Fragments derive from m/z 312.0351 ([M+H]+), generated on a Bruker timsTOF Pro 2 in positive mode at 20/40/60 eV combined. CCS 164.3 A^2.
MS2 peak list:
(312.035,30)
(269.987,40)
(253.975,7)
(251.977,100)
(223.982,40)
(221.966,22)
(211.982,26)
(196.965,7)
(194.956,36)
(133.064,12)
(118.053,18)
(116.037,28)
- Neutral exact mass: 311.0269
- Formula, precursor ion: C12H15BrN3O2+
- Top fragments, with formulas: 269.987 C9H9BrN3O2+, 251.977 C9H7BrN3O+, 223.982 C8H7BrN3+, 194.956 C7H4BrN2+, 116.037 C7H4N2+
- Formula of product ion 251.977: C9H7BrN3O+
- Which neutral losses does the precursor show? C3H6 (propene) to 269.987, C4H8O2 (C4H8O2) to 223.982
- What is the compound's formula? C12H14BrN3O2
- What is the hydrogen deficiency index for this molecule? 7
- Identify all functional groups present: amide; pyridine; aryl bromide
- Compound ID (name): N-{4-bromo-1H-pyrrolo[2,3-b]pyridin-6-yl}-2-(propan-2-yloxy)acetamide
- Connectivity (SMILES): C(=O)(COC(C)C)Nc1cc(Br)c2cc[nH]c2n1
